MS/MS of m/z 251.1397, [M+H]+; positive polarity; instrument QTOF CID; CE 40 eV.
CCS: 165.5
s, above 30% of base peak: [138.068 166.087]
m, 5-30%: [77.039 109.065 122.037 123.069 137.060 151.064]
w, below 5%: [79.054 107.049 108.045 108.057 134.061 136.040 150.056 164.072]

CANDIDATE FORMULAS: C10H19FN2O4 (-1.8 ppm), C13H18N2O3 (+2.7 ppm), C7H19N6O2P (+6.8 ppm), C11H15FN6 (-7.2 ppm); 10 CHNOPSFCl formulas within 10 ppm
FORMULA: C13H18N2O3
SMILES: CNC1CCN(c2cc(OC)cc(OC)c2)C1=O
NAME: 1-(3,5-dimethoxyphenyl)-3-(methylamino)pyrrolidin-2-one
